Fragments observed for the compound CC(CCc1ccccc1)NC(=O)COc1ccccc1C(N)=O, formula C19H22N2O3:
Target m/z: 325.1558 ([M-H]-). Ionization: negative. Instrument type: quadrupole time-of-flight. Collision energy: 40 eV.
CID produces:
91.056 (3) / 92.051 (94) / 93.035 (6) / 116.051 (4) / 117.047 (24) / 118.030 (17) / 118.067 (100) / 136.041 (52) / 208.113 (54) / 224.144 (73) / 249.140 (49) / 268.135 (35)
CCS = 180.8
